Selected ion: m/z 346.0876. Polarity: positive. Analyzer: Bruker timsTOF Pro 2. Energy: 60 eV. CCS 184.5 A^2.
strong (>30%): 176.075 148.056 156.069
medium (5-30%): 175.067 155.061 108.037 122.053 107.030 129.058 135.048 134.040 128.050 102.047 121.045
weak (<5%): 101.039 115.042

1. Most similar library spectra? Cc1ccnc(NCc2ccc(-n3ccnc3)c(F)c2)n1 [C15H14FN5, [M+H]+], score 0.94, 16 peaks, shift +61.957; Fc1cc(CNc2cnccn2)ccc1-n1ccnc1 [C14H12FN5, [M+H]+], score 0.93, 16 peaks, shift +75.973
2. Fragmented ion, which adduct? [M+H]+
3. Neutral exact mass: 345.0793
4. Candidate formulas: C16H13ClFN5O (+3.1 ppm), C9H9F6N7O (+8.8 ppm), C13H13F2N3O6 (+8.9 ppm), C17H16FN3S2 (+9.7 ppm); 91 CHNOPSFCl formulas within 10 ppm
5. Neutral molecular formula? C16H13ClFN5O
6. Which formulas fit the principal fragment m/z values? 176.075 C10H9FN2+; 175.067 C10H8FN2+; 108.037 C7H5F+; 107.030 C7H4F+
7. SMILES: NC(=O)c1cnc(NCc2ccc(-n3ccnc3)c(F)c2)c(Cl)c1
